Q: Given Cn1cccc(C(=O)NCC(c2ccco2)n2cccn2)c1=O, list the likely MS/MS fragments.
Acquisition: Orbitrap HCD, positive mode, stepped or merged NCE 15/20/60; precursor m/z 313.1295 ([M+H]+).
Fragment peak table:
> 30 % | 154.050 245.092 [C13H13N2O3+]
5–30 % | 136.039 [C7H6NO2+] 227.082 [C13H11N2O2+]
≤ 5 % | 65.039 [C5H5+] 80.049 [C5H6N+] 96.044 [C5H6NO+]
